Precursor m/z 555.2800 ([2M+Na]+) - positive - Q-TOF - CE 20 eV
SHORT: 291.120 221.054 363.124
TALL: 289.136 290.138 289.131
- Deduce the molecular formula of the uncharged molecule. C14H22N2OS
